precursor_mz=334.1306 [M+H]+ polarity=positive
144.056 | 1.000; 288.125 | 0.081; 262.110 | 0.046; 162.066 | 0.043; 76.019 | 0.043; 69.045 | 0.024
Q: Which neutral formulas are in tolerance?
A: C18H15N5O2 (+2.2 ppm), C18H23NOS2 (+3.7 ppm), C12H17F2N5O4 (-4.6 ppm); 56 CHNOPSFCl formulas within 10 ppm
Q: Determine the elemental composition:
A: C18H15N5O2
Q: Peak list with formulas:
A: 288.125 C17H14N5+; 262.110 C15H12N5+; 162.066 C8H8N3O+; 144.056 C8H6N3+; 76.019 C5H2N+
Q: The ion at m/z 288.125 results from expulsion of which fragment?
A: CH2O2
Q: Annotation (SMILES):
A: CC1C(=O)Nc2ccccc2N1C(=O)c1cc(-n2cccn2)ccn1
Q: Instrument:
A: Bruker timsTOF Pro 2
Q: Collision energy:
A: 40 eV
Q: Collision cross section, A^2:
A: 176.9
